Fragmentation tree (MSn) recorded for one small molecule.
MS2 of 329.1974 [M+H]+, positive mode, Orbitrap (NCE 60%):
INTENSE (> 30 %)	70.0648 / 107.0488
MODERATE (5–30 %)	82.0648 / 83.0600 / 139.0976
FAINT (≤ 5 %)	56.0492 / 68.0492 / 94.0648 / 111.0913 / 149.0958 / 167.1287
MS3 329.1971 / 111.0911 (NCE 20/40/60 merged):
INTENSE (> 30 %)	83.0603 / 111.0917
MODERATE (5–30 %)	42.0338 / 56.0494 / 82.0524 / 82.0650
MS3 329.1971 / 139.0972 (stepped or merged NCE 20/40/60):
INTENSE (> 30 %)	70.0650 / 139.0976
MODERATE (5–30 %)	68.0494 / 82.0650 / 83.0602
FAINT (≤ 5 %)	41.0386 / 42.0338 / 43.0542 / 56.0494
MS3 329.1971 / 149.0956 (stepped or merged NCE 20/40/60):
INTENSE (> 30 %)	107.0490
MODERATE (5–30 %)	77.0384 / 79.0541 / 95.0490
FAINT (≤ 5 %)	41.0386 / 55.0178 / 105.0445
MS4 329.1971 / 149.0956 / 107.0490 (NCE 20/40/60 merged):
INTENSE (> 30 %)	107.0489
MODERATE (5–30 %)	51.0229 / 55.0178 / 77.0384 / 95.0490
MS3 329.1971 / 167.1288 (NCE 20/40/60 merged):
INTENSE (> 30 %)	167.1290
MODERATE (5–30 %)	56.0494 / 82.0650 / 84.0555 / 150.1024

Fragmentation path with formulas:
C18H25N4O2+, minus C12H14O2 gives C6H11N4+
C18H25N4O2+, minus C8H12N4O gives C10H13O+, minus C3H6 gives C7H7O+
C18H25N4O2+, minus C10H10O2 gives C8H15N4+
1. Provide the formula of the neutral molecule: C18H24N4O2
2. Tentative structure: CCCOc1ccc(CCC(=O)N2CCC(n3ccnn3)C2)cc1
